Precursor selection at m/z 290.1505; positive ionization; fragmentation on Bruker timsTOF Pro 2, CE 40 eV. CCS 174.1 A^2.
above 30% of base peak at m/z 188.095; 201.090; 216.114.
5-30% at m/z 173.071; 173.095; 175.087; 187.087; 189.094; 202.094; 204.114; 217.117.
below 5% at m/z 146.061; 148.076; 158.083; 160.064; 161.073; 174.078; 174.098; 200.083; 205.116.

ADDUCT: [M+H]+
FORMULA: C15H19N3O3
SMILES: CCOCC(=O)Nc1cc(-c2cccc(OC)c2)nn1C
